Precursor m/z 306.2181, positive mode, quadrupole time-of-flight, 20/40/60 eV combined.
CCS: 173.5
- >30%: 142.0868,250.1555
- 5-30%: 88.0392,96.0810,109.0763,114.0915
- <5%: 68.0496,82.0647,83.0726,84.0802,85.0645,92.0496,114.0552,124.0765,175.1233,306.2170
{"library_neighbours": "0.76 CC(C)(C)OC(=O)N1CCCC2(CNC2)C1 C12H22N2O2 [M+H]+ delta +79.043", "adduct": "[M+H]+", "neutral_mass": "305.2103", "candidate_formulas": "C17H27N3O2 (+1.6 ppm), C14H28FN3O3 (-2.1 ppm), C10H24FN9O (+6.7 ppm), C14H31N3O2S (-9.4 ppm), C15H26F3N3 (+9.6 ppm); 9 CHNOPSFCl formulas within 10 ppm", "formula": "C17H27N3O2", "rdbe": "6", "groups": "ester, tertiary amine, pyridine, piperidine", "smiles": "Cc1cccc(NC2CCN(CC(=O)OC(C)(C)C)CC2)n1"}
